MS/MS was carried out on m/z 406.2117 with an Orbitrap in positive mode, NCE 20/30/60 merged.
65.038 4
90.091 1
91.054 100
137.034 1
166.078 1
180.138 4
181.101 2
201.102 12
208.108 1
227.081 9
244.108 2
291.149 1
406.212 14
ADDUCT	[M+H]+
FORMULA	C24H27N3O3
DIAGNOSTIC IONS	91.054 = benzyl/tropylium
RDBE	13
SMILES	CC(C)(COCc1ccccc1)NC(=O)Nc1ccc(=O)n(Cc2ccccc2)c1
